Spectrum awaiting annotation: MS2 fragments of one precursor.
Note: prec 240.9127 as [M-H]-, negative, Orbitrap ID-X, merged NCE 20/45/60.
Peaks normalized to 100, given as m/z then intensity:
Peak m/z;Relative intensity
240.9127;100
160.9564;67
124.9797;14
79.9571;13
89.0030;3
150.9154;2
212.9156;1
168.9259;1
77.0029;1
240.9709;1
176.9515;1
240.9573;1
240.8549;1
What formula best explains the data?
C6H4Cl2O4S
Proposed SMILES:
O=S(=O)(O)c1cc(Cl)cc(Cl)c1O
